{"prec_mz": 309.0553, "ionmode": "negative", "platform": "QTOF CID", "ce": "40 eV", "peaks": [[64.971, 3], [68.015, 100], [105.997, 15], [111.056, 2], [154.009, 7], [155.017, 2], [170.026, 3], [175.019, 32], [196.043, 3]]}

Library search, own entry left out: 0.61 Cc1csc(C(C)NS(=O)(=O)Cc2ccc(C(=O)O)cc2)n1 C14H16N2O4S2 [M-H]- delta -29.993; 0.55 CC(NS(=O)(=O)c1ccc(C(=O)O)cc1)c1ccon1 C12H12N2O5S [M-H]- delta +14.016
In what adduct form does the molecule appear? [M-H]-
Possible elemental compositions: C13H14N2O5S (+0.8 ppm), C14H16ClN2O2P (-3.9 ppm), C8H14F4N2O4S (+5.0 ppm), C7H16F2N2O7S (-6.6 ppm), C11H11FN6O2S (-7.2 ppm); 78 CHNOPSFCl formulas within 10 ppm
Molecular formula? C13H14N2O5S
Propose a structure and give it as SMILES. Cc1ccc(S(=O)(=O)NC(C)c2ccon2)cc1C(=O)O
Compound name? 2-methyl-5-{[1-(1,2-oxazol-3-yl)ethyl]sulfamoyl}benzoic acid
